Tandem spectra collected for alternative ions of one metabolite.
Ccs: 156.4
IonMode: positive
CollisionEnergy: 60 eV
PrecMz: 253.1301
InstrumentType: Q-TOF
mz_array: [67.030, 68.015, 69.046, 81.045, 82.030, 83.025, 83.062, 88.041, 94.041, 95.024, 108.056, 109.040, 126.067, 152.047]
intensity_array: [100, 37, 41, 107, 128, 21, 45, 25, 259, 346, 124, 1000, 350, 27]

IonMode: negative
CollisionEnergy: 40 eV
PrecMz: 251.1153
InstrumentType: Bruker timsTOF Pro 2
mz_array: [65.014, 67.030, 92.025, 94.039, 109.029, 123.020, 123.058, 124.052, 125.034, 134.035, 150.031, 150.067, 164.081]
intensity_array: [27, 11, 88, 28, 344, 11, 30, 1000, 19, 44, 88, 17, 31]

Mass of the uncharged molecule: 252.1228 from 253.1301 as [M+H]+; 252.1226 from 251.1153 as [M-H]-.
Which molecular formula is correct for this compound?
C11H16N4O3
Which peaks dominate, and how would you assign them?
from the [M-H]- precursor, 150.031 C6H4N3O2-; 134.035 C6H4N3O-; 124.052 C5H6N3O-; 109.029 C6H5O2-; 92.025 C4H2N3-
Report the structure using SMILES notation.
COc1nccc(NC(=O)N(CCO)C2CC2)n1
What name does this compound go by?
3-cyclopropyl-3-(2-hydroxyethyl)-1-(2-methoxypyrimidin-4-yl)urea
